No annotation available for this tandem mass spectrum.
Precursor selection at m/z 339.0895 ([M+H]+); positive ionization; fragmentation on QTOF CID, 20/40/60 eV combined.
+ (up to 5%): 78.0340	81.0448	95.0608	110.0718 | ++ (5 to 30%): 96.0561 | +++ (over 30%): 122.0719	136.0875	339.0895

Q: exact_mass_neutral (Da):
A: 338.0813
Q: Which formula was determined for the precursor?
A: C15H14F3N4S+
Q: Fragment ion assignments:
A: 136.0875 C7H10N3+; 122.0719 C6H8N3+; 110.0718 C5H8N3+; 96.0561 C4H6N3+; 81.0448 C4H5N2+
Q: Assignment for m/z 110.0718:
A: C5H8N3+
Q: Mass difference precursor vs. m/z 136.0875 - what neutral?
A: C8H4F3NS
Q: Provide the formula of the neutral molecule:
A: C15H13F3N4S
Q: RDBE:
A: 10
Q: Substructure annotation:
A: nitrile, thioether, benzene ring, trifluoromethyl
Q: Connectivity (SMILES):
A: Cc1nnc(CSc2ccc(C#N)c(C(F)(F)F)c2)n1C1CC1
